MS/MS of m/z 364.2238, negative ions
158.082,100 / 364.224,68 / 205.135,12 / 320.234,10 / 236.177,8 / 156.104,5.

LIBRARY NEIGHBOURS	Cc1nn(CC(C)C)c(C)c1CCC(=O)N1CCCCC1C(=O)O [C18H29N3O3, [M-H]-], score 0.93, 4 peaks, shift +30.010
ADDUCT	[M-H]-
FORMULA	C19H31N3O4
FRAGMENTS	320.234 C18H30N3O2-; 236.177 C13H22N3O-; 205.135 C12H17N2O-; 158.082 C7H12NO3-; 156.104 C8H14NO2-
GROUPS	carboxylic acid; amide; pyrazole
SMILES	Cc1nn(CC(C)C)c(C)c1CCC(=O)N(CC(=O)O)C1CCOCC1
INSTRUMENT	Bruker timsTOF Pro 2
COLLISION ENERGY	20/40/60 eV combined
CCS	204.2
